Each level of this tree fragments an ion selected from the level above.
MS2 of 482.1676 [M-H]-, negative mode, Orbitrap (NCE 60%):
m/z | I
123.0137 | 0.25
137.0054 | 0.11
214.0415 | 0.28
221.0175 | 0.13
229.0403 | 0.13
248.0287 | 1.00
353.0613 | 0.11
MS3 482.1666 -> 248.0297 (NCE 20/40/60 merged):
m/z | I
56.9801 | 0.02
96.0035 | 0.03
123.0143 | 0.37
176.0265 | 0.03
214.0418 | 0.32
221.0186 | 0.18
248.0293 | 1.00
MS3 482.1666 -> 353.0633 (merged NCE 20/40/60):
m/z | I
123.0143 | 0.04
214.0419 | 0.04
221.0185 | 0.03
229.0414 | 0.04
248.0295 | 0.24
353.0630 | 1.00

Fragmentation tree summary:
C26H29ClN3O2S- -(C13H18N2O2)-> C13H11ClNS-
Formula	C26H30ClN3O2S
Name	N-(3-{(4-chlorophenyl)[4-(2-hydroxyethyl)piperazin-1-yl]methyl}-5-ethylthiophen-2-yl)benzamide
Smiles	c1ccccc1C(=O)Nc1sc(CC)cc1C(c1ccc(Cl)cc1)N1CCN(CCO)CC1
